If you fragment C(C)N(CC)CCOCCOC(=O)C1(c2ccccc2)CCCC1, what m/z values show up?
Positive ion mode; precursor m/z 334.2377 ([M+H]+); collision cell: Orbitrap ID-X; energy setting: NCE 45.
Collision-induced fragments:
abundant [over 30%]: 100.1117 [C6H14N+] | less abundant [5 to 30%]: 44.0493 [C2H6N+], 72.0804 [C4H10N+], 73.0281 [C3H5O2+], 91.0539 [C7H7+], 145.1009 [C11H13+] | low abundance [up to 5%]: 67.0539 [C5H7+], 217.1221 [C14H17O2+]
